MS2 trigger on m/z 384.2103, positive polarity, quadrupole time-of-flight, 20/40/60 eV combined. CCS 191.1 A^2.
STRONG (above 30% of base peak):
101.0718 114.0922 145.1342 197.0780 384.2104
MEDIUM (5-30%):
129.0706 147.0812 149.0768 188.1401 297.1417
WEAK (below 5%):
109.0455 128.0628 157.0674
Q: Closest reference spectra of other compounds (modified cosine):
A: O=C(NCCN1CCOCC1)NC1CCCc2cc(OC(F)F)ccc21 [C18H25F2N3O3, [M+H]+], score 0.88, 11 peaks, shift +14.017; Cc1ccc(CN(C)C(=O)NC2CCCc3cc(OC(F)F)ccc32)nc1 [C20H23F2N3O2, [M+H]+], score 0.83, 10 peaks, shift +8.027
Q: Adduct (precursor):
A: [M+H]+
Q: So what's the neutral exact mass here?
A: 383.2020
Q: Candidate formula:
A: C19H27F2N3O3
Q: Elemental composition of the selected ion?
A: C19H28F2N3O3+
Q: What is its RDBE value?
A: 7
Q: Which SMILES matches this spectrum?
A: C1CCC(NC(=O)N(C)CCN2CCOCC2)c2ccc(OC(F)F)cc21
